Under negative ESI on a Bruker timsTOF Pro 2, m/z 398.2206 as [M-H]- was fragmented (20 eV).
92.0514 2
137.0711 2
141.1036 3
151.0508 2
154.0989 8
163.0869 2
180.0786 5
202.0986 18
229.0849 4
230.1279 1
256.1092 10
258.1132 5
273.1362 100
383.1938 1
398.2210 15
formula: C21H29N5O3
precursor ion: C21H28N5O3-
rdbe: 10
smiles: Cc1c(NC(=O)CCNC(=O)NC2CCCCC2)c(=O)n(-c2ccccc2)n1C
name: 3-[(cyclohexylcarbamoyl)amino]-N-(1,5-dimethyl-3-oxo-2-phenyl-2,3-dihydro-1H-pyrazol-4-yl)propanamide
